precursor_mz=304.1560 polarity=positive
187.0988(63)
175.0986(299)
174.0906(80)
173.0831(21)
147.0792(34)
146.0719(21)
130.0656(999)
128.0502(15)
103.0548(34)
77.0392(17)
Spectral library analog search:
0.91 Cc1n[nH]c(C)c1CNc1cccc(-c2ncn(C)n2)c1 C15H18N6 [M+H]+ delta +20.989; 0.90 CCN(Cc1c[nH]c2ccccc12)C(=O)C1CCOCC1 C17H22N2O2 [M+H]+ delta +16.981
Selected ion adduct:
[M+H]+
Monoisotopic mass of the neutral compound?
303.1484
What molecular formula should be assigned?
C18H17N5
Which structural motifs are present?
aniline nitrogen; benzene ring; indole
Resolved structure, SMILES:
c1ccc2cc[nH]c2c1CNc1cccc(-c2nncn2C)c1
Instrument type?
Bruker timsTOF Pro 2
CE:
40 eV
Collision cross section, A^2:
167.8
